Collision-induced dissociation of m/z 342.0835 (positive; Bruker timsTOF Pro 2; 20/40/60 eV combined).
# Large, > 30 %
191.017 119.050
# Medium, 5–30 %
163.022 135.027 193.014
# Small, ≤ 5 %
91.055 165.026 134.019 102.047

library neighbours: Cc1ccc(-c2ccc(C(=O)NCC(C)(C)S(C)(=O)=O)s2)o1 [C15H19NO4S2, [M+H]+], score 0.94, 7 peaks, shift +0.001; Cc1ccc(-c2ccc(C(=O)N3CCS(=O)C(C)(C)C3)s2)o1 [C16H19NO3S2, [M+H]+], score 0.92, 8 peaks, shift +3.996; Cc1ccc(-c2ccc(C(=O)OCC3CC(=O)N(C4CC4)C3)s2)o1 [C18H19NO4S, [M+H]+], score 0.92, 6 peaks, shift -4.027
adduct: [M+H]+
formula: C15H19NO4S2
precursor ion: C15H20NO4S2+
fragments: 191.017 C10H7O2S+; 163.022 C9H7OS+; 135.027 C8H7S+
smiles: CCS(=O)(=O)CC(C)NC(=O)c1ccc(-c2ccc(C)o2)s1
name: N-[1-(ethanesulfonyl)propan-2-yl]-5-(5-methylfuran-2-yl)thiophene-2-carboxamide
